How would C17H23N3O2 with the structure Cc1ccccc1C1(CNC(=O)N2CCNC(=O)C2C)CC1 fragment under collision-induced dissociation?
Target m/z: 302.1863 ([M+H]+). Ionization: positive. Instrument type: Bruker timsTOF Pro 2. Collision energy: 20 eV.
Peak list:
#mass;Relative intensity;Ion
87.0921;483;C4H11N2+
113.0714;999;C5H9N2O+
115.0872;74;C5H11N2O+
117.0705;76;C9H9+
130.0976;49;C5H12N3O+
141.0665;300;C6H9N2O2+
145.1018;274;C11H13+
158.0931;260;C6H12N3O2+
162.1278;60;C11H16N+
231.1505;211;C14H19N2O+
274.1921;196;C16H24N3O+
285.1612;20;C17H21N2O2+
302.1876;358;C17H24N3O2+
